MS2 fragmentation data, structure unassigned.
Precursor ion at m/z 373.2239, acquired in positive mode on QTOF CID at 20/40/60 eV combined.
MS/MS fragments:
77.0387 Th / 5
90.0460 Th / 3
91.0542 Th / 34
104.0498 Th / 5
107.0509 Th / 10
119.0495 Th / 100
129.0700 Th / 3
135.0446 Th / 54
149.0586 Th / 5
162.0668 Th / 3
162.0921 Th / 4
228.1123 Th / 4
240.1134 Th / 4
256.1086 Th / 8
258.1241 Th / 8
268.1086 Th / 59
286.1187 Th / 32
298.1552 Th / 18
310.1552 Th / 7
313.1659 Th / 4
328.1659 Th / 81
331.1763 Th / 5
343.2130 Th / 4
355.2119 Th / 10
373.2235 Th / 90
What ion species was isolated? [M+H]+. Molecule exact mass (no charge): 372.2161. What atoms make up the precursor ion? C20H29N4O3+. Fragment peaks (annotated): 355.2119 C20H27N4O2+; 328.1659 C18H22N3O3+; 298.1552 C17H20N3O2+; 286.1187 C15H16N3O3+; 268.1086 C15H14N3O2+; 119.0495 C8H7O+; 107.0509 C7H7O+; 91.0542 C7H7+. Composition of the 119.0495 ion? C8H7O+. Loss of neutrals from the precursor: H2O (water) to 355.2119; C2H7N (dimethylamine or ethylamine) to 328.1659. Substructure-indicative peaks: 91.0542 = benzyl/tropylium. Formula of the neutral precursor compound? C20H28N4O3. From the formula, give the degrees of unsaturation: 9. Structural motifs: amide; benzene ring. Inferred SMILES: CC1CCOC1c1nn(Cc2cccc(C(=O)N(C)C)c2)c(=O)n1C(C)C.
